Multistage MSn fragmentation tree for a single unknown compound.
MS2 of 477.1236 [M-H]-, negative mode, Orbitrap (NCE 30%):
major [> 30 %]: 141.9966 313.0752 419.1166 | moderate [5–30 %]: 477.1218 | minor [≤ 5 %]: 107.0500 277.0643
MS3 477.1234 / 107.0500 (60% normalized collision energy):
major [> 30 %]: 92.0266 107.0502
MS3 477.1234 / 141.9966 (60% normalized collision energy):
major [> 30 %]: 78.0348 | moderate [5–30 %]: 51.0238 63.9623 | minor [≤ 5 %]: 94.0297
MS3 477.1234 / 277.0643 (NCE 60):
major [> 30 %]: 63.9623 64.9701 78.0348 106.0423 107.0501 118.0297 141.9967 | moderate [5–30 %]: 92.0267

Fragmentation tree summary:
C24H21N4O5S-, minus C17H14N4O4S gives C7H7O-
C24H21N4O5S-, minus C19H17N3O3 gives C5H4NO2S-
C24H21N4O5S-, minus C11H8N2O2 gives C13H13N2O3S-
{"formula": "C24H22N4O5S", "class": "Pyrazoles", "smiles": "O=C(O)COc1cccc(CN(Cc2ccc(-n3cccn3)cc2)S(=O)(=O)c2cccnc2)c1", "name": "Taprenepag"}
